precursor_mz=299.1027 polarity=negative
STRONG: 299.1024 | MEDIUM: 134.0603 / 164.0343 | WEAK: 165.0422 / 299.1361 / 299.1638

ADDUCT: [M-H]-
NEUTRAL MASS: 300.1110
FORMULA: C16H16N2O4
SMILES: O(c1ccc(NC(C)=O)cc1)c1ccc(NC(C)=O)cc1O
INSTRUMENT: Orbitrap ID-X
COLLISION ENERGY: NCE 20
